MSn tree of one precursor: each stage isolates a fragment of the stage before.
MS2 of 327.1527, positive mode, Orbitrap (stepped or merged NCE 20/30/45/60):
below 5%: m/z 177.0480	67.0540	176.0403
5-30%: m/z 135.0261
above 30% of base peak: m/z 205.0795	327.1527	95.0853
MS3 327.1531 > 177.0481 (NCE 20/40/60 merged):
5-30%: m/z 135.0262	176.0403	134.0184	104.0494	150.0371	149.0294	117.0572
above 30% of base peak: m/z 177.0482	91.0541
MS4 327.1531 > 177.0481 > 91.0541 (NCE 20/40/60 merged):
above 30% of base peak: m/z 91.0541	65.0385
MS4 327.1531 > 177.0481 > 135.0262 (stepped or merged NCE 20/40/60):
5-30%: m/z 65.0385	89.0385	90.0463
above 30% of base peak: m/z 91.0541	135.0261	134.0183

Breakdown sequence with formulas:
C19H23N2OS+ -(C10H14O)-> C9H9N2S+ -(C2H2N2S)-> C7H7+
C19H23N2OS+ -(C10H14O)-> C9H9N2S+ -(CH2N2)-> C8H7S+
1. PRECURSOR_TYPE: [M+H]+
2. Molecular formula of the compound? C19H22N2OS
3. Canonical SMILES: CCc1ccc(-c2csc(NC(=O)C3CC4CCC3C4)n2)cc1
